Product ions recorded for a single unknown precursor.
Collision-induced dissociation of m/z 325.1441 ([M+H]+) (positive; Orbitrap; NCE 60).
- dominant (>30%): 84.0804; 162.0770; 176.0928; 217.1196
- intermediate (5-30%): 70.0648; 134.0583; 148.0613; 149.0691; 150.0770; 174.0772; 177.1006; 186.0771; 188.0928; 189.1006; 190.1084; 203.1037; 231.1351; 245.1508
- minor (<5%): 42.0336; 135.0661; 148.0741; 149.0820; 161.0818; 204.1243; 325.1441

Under [M+H]+, neutral M equals 325.1441 - 1.0073 = 324.1368 Da.
Mass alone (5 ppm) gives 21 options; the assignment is C13H20N6O2S, error -0.1 ppm, RDBE 7.
Diagnostic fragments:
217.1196 C10H13N6+, loss of C3H8O2S
177.1006 C8H11N5+, loss of C5H10NO2S
176.0928 C8H10N5+, loss of C5H11NO2S
162.0770 C7H8N5+, loss of C6H13NO2S
149.0691 C6H7N5+, loss of C7H14NO2S
148.0613 C6H6N5+, loss of C7H15NO2S
134.0583 C6H6N4+, loss of C7H15N2O2S
84.0804 C5H10N+, loss of C8H11N5O2S; tetrahydropyridinium (piperidine type)
70.0648 C4H8N+, loss of C9H13N5O2S
Final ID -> c1nc2ncnc(N3CCC(N(C)S(C)(=O)=O)CC3)c2n1C | C13H20N6O2S
